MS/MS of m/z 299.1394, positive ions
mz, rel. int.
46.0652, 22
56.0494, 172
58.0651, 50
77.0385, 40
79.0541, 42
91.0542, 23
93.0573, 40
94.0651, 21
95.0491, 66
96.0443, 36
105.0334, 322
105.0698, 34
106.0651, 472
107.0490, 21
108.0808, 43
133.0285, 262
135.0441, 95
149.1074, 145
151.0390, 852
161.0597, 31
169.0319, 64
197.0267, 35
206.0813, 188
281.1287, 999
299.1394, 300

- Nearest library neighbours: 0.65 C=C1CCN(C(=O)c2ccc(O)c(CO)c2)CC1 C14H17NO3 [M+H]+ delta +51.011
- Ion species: [M+H]+
- Molecular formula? C17H18N2O3
- Which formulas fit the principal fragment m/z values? 281.1287 C17H17N2O2+, 206.0813 C11H12NO3+, 151.0390 C8H7O3+, 149.1074 C9H13N2+, 133.0285 C8H5O2+, 106.0651 C7H8N+, 105.0334 C7H5O+, 56.0494 C3H6N+
- Substructures: carboxylic acid, tertiary amine, benzene ring, pyridine
- Compound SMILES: O=C(O)c1cccc2c1OCCN(CCc1cccnc1)C2
- What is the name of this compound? 4-[2-(pyridin-3-yl)ethyl]-2,3,4,5-tetrahydro-1,4-benzoxazepine-9-carboxylic acid
- Instrument: Orbitrap ID-X
- Energy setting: stepped or merged NCE 20/30/60
